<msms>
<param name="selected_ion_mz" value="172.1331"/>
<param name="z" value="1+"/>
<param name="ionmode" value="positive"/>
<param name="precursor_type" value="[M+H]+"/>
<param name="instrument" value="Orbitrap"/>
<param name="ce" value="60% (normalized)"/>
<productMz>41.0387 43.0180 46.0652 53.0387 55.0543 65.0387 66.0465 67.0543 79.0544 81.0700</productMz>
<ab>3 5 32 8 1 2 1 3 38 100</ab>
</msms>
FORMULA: C9H17NO2
SMILES: CN(C)C1CCCC(C(=O)O)C1
NAME: 3-(dimethylamino)cyclohexane-1-carboxylic acid
